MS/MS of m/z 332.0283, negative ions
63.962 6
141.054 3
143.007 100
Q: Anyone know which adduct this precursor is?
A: [M-H]-
Q: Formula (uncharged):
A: C12H13ClFN3O3S
Q: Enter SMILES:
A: CCCn1c(O)nnc1S(=O)(=O)Cc1ccc(F)cc1Cl
Q: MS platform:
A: Bruker timsTOF Pro 2
Q: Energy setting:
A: 60 eV
Q: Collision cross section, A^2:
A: 166.4
